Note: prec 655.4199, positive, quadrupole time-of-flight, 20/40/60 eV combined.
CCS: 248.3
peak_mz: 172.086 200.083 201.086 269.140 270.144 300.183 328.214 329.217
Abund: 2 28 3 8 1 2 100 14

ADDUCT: [2M+H]+
NEUTRAL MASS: 327.2059
FORMULA: C18H25N5O
GROUPS: amide; tertiary amine; aniline nitrogen; benzene ring; pyrrolidine; pyrazole
NAME: N-(3-{3-[ethyl(methyl)amino]pyrrolidine-1-carbonyl}phenyl)-1-methyl-1H-pyrazol-4-amine
SMILES: CCN(C)C1CCN(C(=O)c2cccc(Nc3cnn(C)c3)c2)C1
